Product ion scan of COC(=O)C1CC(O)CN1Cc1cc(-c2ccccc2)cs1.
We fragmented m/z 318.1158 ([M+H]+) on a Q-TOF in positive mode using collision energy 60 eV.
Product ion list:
m/z = 115.0543 relInt = 4 | m/z = 127.0546 relInt = 20 | m/z = 128.0624 relInt = 67 | m/z = 129.0700 relInt = 100 | m/z = 134.0186 relInt = 82 | m/z = 139.0543 relInt = 2 | m/z = 140.0619 relInt = 2 | m/z = 141.0700 relInt = 3 | m/z = 147.0262 relInt = 7 | m/z = 158.0187 relInt = 3 | m/z = 171.0266 relInt = 37 | m/z = 172.0338 relInt = 23 | m/z = 173.0421 relInt = 51
